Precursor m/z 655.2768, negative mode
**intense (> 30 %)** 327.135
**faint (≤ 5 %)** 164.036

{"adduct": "[2M-H]-", "formula": "C18H20N2O4", "fragments": "327.135 C18H19N2O4-", "rdbe": "10", "smiles": "Cc1cc(O)cc(=O)n1CC(=O)NC1c2ccccc2CCC1O", "instrument": "Bruker timsTOF Pro 2", "collision_energy": "40 eV", "ccs": "239.9"}
